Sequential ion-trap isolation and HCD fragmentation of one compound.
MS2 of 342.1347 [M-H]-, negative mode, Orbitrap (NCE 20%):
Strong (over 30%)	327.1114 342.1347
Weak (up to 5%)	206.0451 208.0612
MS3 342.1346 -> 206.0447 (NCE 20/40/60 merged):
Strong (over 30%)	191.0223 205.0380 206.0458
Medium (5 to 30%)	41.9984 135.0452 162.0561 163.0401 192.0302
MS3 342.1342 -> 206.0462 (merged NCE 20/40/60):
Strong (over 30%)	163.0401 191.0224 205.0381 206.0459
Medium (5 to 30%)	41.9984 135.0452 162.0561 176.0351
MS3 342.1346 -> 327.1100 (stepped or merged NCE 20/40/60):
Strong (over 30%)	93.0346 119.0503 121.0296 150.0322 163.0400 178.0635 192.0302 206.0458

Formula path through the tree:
C19H20NO5- -(C9H12O)-> C10H8NO4-
C19H20NO5- -(C9H12O)-> C10H8NO4-
C19H20NO5- -(CH3)-> C18H17NO5-
- What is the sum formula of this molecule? C19H21NO5
- What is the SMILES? c1cc(O)ccc1CCNC(=O)C=Cc1cc(OC)c(O)c(OC)c1
- Molecule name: N-Trans-Sinapoyltyramine
- In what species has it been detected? Raphanus sativus, Lindera glauca
